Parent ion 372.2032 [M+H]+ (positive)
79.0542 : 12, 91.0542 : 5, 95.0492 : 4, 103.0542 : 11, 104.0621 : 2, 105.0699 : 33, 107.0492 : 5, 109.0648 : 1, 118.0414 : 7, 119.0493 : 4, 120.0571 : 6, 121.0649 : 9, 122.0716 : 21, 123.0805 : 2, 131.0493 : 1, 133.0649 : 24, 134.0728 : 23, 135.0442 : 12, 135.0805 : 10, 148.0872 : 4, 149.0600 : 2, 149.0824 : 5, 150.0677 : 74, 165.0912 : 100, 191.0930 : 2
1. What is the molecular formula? C19H25N5O3
2. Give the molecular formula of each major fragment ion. 165.0912 C10H13O2+, 150.0677 C9H10O2+, 105.0699 C8H9+
3. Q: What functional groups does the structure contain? methoxy, urea, benzene ring, piperazine, pyrimidine
4. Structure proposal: C1CN(c2ncccn2)CCN1C(=O)NC(C)c1ccc(OC)c(OC)c1
5. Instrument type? Orbitrap ID-X
6. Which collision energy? NCE 60%
